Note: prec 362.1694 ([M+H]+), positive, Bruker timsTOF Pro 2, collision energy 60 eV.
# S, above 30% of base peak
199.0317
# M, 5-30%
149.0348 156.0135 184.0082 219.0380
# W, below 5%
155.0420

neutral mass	361.1613
candidate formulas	C16H22F3N3O3 (+2.2 ppm), C21H28ClNS (-2.7 ppm), C17H29FNO2PS (-5.4 ppm), C13H26F3N3O3S (-7.1 ppm); 66 CHNOPSFCl formulas within 10 ppm
formula	C16H22F3N3O3
fragments	219.0380 C8H6F3N2O2+; 199.0317 C8H5F2N2O2+; 149.0348 C7H5N2O2+
rdbe	6
smiles	COc1cc(C(F)(F)F)ncc1NC(=O)N1CCOCC1CC(C)C
name	N-[4-methoxy-6-(trifluoromethyl)pyridin-3-yl]-3-(2-methylpropyl)morpholine-4-carboxamide
